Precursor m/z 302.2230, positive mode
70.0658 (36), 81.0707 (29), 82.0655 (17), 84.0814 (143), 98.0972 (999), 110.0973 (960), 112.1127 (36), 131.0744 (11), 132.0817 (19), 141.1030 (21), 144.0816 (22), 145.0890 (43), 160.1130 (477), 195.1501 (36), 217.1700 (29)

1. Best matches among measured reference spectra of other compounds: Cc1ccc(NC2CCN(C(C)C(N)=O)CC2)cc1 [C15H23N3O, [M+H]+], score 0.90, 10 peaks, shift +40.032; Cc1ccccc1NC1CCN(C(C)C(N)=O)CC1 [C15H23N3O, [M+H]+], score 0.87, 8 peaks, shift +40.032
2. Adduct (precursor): [M+H]+
3. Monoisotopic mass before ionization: 301.2154
4. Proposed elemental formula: C18H27N3O
5. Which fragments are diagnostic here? 84.0814 = tetrahydropyridinium (piperidine type)
6. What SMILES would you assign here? C=CCNC(=O)C(C)N1CCC(Nc2ccc(C)cc2)CC1
7. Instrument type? Bruker timsTOF Pro 2
8. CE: 40 eV
9. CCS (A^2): 178.3
